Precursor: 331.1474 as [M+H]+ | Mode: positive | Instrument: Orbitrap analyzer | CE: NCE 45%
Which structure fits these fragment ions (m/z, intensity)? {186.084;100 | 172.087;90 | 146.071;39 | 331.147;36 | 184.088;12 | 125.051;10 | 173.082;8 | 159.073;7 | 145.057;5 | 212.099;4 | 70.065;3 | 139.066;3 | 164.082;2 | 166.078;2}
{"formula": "C16H16F2N6", "name": "2-{4-[6-(difluoromethyl)-2-methylpyrimidin-4-yl]piperazin-1-yl}pyridine-3-carbonitrile", "smiles": "Cc1nc(C(F)F)cc(N2CCN(c3ncccc3C#N)CC2)n1"}
